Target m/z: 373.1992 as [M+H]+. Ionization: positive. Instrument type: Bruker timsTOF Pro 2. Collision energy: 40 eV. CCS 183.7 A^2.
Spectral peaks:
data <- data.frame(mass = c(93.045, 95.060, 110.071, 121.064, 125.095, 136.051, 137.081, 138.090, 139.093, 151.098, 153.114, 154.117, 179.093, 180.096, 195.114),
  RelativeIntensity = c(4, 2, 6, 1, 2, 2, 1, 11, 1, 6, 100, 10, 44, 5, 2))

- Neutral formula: C18H24N6O3
- Give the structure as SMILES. COc1ccc(C2OCCC2NC(=O)Nc2cc(C)nnc2N(C)C)cn1
